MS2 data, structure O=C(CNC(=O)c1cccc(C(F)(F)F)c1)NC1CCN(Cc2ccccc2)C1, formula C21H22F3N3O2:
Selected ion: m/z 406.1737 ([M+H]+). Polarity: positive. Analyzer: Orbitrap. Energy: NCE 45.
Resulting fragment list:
strong (>30%): 91.0538 [C7H7+]
medium (5-30%): 173.0208 [C8H4F3O+] 177.1385 [C11H17N2+]
weak (<5%): 160.1119 [C11H14N+] 68.0491 [C4H6N+] 85.0756 [C4H9N2+] 406.1751 [C21H23F3N3O2+] 187.1229 [C12H15N2+]
